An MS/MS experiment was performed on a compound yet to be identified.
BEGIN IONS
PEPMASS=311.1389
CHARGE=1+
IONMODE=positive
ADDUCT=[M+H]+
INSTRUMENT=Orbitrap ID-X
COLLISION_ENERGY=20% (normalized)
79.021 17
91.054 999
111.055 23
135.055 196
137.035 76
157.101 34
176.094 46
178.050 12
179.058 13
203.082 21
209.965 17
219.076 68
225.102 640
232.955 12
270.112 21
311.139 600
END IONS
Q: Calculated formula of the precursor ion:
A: C18H19N2O3+
Q: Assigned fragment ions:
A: 225.102 C14H13N2O+, 219.076 C11H11N2O3+, 176.094 C10H12N2O+, 91.054 C7H7+
Q: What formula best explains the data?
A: C18H18N2O3
Q: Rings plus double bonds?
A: 11
Q: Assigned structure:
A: Cc1nc2c(OCc3ccccc3)cccn2c(=O)c1CCO
